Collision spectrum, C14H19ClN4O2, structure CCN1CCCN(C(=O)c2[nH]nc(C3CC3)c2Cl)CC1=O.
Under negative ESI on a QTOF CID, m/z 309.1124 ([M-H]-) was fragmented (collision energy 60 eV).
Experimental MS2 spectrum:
strong (>30%): 72.973 98.975 141.022 188.047
medium (5-30%): 104.038 148.013 168.010 174.031 175.050 186.081 190.059
Ion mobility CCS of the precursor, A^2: 175.8
